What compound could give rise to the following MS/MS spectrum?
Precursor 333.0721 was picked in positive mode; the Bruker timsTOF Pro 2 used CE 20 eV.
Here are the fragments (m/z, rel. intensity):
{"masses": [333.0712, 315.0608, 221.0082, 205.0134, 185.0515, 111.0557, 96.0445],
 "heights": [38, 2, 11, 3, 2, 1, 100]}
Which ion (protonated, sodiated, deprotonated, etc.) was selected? [M+H]+. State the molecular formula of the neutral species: C13H14F2N2O4S. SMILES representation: c1(OCC(F)F)ccc(S(=O)(=O)NCc2ncc(C)o2)cc1.
